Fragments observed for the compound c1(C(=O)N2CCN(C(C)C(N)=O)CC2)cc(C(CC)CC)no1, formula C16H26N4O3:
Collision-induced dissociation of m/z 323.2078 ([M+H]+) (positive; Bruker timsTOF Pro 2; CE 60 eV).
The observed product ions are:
68.0134 484
68.0498 59
70.0655 469
82.0653 83
83.0612 69
84.0685 182
84.0811 520
85.0765 57
97.0763 166
98.0602 431
98.0837 119
111.0918 61
113.1077 999
138.0916 290
165.0662 240
191.0813 191
Ion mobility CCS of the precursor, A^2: 190.5
